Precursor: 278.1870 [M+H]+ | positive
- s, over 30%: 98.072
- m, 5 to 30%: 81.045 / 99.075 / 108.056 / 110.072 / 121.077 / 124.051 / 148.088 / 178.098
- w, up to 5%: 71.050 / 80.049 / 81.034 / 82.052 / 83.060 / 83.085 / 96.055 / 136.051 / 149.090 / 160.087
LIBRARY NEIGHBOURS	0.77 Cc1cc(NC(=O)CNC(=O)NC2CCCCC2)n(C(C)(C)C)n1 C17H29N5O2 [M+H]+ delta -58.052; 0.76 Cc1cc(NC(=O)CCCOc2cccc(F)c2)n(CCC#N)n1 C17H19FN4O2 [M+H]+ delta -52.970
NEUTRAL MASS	277.1790
CANDIDATE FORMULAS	C12H24FN3O3 (-1.6 ppm), C15H23N3O2 (+2.5 ppm), C13H28NO3P (-3.5 ppm), C8H20FN9O (+8.1 ppm); 8 CHNOPSFCl formulas within 10 ppm
FORMULA	C15H23N3O2
NAME	(3S)-N-(1-cyclohexyl-5-methyl-1H-pyrazol-3-yl)oxolane-3-carboxamide
SMILES	c1c(NC(=O)C2CCOC2)nn(C2CCCCC2)c1C
INSTRUMENT	Bruker timsTOF Pro 2
COLLISION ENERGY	60 eV
CCS	170.2
